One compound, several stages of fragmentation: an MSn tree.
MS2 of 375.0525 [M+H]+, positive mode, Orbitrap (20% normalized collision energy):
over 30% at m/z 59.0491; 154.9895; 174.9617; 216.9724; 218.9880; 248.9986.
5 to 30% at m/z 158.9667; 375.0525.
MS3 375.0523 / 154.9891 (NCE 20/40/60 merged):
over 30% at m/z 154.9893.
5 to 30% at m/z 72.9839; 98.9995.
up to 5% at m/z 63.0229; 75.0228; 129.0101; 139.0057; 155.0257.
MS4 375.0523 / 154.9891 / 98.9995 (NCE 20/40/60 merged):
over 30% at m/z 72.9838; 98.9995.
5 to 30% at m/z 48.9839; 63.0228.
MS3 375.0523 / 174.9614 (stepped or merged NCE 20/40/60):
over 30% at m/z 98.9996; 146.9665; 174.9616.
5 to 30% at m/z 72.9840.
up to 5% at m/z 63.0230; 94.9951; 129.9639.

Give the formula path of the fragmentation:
C13H16ClN4O5S+, minus C7H12N4O3 gives C6H4ClO2S+
Formula	C13H15ClN4O5S
Smiles	COCCOc1ccc(Cl)cc1S(=O)(=O)NC(=O)Cn1cncn1
